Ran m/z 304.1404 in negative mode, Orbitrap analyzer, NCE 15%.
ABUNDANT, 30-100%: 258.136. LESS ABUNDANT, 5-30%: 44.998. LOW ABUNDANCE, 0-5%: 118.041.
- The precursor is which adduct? [M+HCOO]-
- Formula: C13H17N5O
- Composition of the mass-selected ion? C14H18N5O3-
- Which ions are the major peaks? 258.136 C13H16N5O-
- Output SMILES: CC1NCCCC1NC(=O)c1cnc2nccn2c1
